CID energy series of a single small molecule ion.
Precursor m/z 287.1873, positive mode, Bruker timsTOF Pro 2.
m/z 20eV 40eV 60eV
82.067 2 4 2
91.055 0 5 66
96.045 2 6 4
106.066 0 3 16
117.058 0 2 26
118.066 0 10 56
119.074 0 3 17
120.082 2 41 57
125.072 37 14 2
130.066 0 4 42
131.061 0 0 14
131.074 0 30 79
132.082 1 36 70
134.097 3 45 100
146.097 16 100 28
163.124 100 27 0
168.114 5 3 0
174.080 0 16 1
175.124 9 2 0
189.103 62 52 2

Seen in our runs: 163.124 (C10H15N2+) tops the low-energy scan, 134.097 (C9H12N+) tops the high-energy scan.
{"adduct": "[M+H]+", "fragments": "189.103 C11H13N2O+, 174.080 C10H10N2O+, 163.124 C10H15N2+, 146.097 C10H12N+, 134.097 C9H12N+, 132.082 C9H10N+, 131.074 C9H9N+, 131.061 C8H7N2+", "formula": "C16H22N4O", "smiles": "CN1CCN(C(=O)NC2C3CNCC32)Cc2ccccc21"}
